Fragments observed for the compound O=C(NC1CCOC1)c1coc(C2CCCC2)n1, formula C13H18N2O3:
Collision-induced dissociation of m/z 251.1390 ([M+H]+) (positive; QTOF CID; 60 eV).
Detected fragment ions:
# intense
77.0390, 79.0550, 80.0500 [C5H6N+], 81.0705, 96.0085 [C4H2NO2+], 136.0758 [C8H10NO+]
# moderate
69.0702 [C5H9+], 93.0577 [C6H7N+], 95.0244 [C4H3N2O+], 106.0662 [C7H8N+], 163.0872 [C9H11N2O+], 164.0721 [C9H10NO2+]
CCS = 160.2
